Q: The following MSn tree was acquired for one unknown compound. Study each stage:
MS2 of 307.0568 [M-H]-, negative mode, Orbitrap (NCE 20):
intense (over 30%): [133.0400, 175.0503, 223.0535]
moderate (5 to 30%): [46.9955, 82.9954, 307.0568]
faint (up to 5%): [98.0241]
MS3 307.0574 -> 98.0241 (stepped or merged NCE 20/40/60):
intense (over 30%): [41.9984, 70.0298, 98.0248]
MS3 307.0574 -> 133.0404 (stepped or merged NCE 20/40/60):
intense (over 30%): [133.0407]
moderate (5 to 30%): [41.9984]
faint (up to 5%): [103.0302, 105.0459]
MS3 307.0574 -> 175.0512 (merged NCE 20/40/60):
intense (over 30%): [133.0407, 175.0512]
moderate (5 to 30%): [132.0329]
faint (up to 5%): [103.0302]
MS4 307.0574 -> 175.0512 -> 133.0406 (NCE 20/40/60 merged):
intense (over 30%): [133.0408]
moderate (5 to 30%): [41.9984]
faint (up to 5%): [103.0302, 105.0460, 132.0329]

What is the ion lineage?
C14H15N2O2S2- -(C10H11NS2)-> C4H4NO2-
C14H15N2O2S2- -(C7H10OS2)-> C7H5N2O-
C14H15N2O2S2- -(C5H8S2)-> C9H7N2O2- -(C2H2O)-> C7H5N2O-
What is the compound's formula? C14H16N2O2S2
Structure, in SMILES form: CSc1ncccc1C(=O)NCC(C)(O)c1cccs1
